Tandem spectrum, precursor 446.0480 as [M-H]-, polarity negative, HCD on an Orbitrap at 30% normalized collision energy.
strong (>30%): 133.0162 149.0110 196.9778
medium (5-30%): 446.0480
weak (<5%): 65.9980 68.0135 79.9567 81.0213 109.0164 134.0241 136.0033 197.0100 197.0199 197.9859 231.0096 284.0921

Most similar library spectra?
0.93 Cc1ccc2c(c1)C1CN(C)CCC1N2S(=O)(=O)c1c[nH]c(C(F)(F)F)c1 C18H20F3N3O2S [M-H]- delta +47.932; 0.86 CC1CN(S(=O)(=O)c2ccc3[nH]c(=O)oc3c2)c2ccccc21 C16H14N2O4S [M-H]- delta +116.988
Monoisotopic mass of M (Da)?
447.0559
Predicted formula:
C19H17N3O6S2
Precursor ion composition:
C19H16N3O6S2-
Determine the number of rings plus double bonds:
13
Tentative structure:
COc1ccc(CN(c2nccs2)S(=O)(=O)c2ccc3[nH]c(=O)oc3c2)c(OC)c1
